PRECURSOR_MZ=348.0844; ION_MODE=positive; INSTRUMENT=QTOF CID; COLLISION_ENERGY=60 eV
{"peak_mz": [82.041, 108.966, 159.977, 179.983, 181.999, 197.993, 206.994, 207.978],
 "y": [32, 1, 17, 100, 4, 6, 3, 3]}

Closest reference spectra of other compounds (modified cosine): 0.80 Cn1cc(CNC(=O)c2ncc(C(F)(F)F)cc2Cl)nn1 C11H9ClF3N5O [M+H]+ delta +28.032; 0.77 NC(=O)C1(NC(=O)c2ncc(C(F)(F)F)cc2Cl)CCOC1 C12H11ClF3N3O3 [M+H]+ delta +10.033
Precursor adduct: [M+H]+
Neutral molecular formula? C13H13ClF3N5O
Fragmentation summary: 207.978 C7H2ClF3NO+, 181.999 C6H4ClF3N+, 179.983 C6H2ClF3N+
Report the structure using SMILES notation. CC(C)n1ncnc1CNC(=O)c1ncc(C(F)(F)F)cc1Cl
